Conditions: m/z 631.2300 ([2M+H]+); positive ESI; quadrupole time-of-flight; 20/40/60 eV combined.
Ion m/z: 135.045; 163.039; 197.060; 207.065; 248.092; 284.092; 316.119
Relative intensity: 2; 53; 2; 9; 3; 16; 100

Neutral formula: C17H17NO5
From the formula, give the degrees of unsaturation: 10
What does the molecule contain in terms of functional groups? ester, amide, methoxy, benzene ring, morpholine, furan
Compound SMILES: COC(=O)c1cccc(C(=O)N2CCOC(c3ccco3)C2)c1
